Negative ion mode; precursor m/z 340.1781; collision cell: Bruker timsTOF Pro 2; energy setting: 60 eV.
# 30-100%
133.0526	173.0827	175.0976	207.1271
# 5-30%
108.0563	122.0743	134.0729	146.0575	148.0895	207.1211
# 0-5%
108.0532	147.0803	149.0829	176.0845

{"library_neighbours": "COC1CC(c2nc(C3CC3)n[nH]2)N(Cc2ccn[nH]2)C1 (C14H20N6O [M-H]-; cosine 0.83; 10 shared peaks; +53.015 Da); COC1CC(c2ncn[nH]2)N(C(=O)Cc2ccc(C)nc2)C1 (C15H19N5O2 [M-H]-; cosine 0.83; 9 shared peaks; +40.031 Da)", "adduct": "[M-H]-", "neutral_mass": "341.1852", "formula": "C18H23N5O2", "smiles": "n1cc(CC(=O)N2CC(OC)CC2c2nc(C3CC3)n[nH]2)ccc1C"}
